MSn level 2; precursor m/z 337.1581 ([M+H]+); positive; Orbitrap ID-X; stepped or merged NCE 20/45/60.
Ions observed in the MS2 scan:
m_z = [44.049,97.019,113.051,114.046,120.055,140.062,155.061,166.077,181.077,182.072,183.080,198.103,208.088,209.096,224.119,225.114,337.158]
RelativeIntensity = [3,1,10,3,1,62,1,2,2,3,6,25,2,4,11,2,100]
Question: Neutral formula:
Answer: C15H18F2N6O
Question: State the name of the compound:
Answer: 5-fluoro-2-[4-(5-fluoropyrimidin-4-yl)piperazin-1-yl]-6-(propan-2-yl)-3,4-dihydropyrimidin-4-one
Question: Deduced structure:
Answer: CC(C)c1nc(N2CCN(c3ncncc3F)CC2)[nH]c(=O)c1F
